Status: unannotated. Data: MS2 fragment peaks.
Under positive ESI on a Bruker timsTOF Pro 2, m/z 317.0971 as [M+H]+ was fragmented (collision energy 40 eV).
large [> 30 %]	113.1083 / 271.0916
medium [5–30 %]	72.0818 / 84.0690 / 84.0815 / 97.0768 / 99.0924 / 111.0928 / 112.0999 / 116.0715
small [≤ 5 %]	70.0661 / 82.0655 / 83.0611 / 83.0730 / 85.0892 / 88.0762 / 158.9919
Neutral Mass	316.0893
Precursor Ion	C13H18FN2O4S+
Fragments	271.0916 C12H16FN2O2S+; 113.1083 C6H13N2+; 97.0768 C5H9N2+
Neutral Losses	CH2O2 (formic acid (or H2O + CO)) to 271.0916
Formula	C13H17FN2O4S
Rdbe	6
Groups	carboxylic acid; tertiary amine; sulfonamide; benzene ring; piperazine; aryl fluoride
Smiles	CC(C(=O)O)N1CCN(S(=O)(=O)c2ccccc2F)CC1
